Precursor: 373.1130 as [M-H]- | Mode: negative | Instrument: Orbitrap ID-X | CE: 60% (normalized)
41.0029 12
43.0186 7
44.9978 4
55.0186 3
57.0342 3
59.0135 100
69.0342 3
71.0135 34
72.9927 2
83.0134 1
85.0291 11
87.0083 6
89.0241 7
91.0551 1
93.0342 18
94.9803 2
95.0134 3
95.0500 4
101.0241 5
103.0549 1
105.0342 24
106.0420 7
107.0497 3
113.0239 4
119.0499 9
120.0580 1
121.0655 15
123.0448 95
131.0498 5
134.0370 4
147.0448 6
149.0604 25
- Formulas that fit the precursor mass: C20H20ClFN2O2 (+1.5 ppm), C16H22O10 (-2.7 ppm), C12H18F4N4O5 (-2.8 ppm), C11H19N8O5P (-3.5 ppm), C20H22O5S (+4.0 ppm); 62 CHNOPSFCl formulas within 5 ppm
- Assigned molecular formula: C16H22O10
- Fragment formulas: 149.0604 C9H9O2-, 123.0448 C7H7O2-, 121.0655 C8H9O-, 105.0342 C7H5O-, 93.0342 C6H5O-, 71.0135 C3H3O2-, 59.0135 C2H3O2-, 41.0029 C2HO-
- Ontology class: Prenol lipids / Terpene glycosides
- npclassifier: Terpenoids > Monoterpenoids > Iridoids monoterpenoids
- Compound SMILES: O=C(O)C1=COC(OC2OC(CO)C(O)C(O)C2O)C2C(CO)=CCC12
- Assigned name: Geniposidic acid
- What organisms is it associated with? Eucommia ulmoides, Gardenia jasminoides, among others
